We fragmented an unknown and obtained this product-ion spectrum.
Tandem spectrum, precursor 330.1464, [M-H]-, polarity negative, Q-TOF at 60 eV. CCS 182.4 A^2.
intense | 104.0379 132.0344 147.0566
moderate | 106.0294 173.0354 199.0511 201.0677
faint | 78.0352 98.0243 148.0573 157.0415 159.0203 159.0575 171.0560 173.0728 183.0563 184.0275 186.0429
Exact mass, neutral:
331.1532
MolecularFormula:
C17H21N3O4
Total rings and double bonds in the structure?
9
Known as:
N-(2-methyl-1,3-benzoxazol-5-yl)-4-(1,4-oxazepan-4-yl)-4-oxobutanamide
Elucidated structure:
Cc1nc2cc(NC(=O)CCC(=O)N3CCCOCC3)ccc2o1
